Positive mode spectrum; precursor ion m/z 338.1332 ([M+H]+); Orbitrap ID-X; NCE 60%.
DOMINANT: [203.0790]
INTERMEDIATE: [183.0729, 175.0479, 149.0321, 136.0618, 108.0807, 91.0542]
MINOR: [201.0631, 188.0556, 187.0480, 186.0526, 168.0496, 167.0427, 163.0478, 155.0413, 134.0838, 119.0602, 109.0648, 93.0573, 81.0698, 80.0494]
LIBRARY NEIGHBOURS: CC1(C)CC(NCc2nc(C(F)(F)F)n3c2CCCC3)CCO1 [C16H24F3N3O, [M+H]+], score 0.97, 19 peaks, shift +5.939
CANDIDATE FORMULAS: C14H14F3N7 (-1.1 ppm), C18H24ClNOS (-2.3 ppm), C9H17F2N9OS (+4.3 ppm); 29 CHNOPSFCl formulas within 5 ppm
FORMULA: C14H14F3N7
FRAGMENTS: 203.0790 C9H10F3N2+, 183.0729 C9H9F2N2+, 175.0479 C7H6F3N2+, 163.0478 C6H6F3N2+, 149.0321 C5H4F3N2+, 136.0618 C5H6N5+
DIAGNOSTIC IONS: 136.0618 = protonated adenine
SMILES: FC(F)(F)c1nc(CNc2ncnc3nc[nH]c23)c2n1CCCC2
